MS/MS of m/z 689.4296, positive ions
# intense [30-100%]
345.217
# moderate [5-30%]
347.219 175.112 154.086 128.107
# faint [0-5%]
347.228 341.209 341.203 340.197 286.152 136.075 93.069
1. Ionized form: [2M+H]+
2. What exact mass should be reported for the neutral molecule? 344.2100
3. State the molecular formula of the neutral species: C20H28N2O3
4. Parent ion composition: C40H57N4O6+
5. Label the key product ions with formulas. 345.217 C20H29N2O3+; 175.112 C12H15O+; 154.086 C8H12NO2+
6. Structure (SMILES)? COc1ccc2c(c1)CCCC2CNC(=O)N1C2CCC1CC(O)C2
7. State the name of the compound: 3-hydroxy-N-[(6-methoxy-1,2,3,4-tetrahydronaphthalen-1-yl)methyl]-8-azabicyclo[3.2.1]octane-8-carboxamide
8. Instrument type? Bruker timsTOF Pro 2
9. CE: 40 eV
10. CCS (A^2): 266.8
